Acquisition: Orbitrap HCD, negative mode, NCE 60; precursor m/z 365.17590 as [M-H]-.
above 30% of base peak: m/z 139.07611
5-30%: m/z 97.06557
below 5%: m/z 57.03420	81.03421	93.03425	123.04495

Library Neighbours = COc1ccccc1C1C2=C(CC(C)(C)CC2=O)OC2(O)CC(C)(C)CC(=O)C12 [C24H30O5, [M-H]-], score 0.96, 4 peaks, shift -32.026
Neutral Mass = 366.1831
Formula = C23H26O4
Fragments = 139.07611 C8H11O2-; 97.06557 C6H9O-; 81.03421 C5H5O-; 57.03420 C3H5O-
Class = 1-benzopyrans
Groups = ketone, benzene ring
Smiles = CC1(C)CC(=O)C(C2C3=C(CC(C)(C)CC3=O)Oc3ccccc32)C(=O)C1
